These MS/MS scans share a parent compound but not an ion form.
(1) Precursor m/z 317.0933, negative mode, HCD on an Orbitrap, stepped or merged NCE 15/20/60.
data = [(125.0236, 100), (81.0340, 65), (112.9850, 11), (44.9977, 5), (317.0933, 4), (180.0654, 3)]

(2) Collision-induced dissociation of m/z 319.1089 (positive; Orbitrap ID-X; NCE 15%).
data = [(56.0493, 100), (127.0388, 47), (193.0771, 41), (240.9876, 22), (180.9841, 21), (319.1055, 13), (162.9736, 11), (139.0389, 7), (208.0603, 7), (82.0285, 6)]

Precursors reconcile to 318.1006 from 317.0933 as [M-H]-, 318.1016 from 319.1089 as [M+H]+.
FORMULA: C16H15FN2O4
FRAGMENTS: from the [M+H]+ precursor, 208.0603 C10H10NO4+, 193.0771 C10H10FN2O+, 139.0389 C7H7O3+, 127.0388 C6H7O3+, 56.0493 C3H6N+
SMILES: Cc1cc(OC2CN(C(=O)Nc3ccccc3F)C2)cc(=O)o1
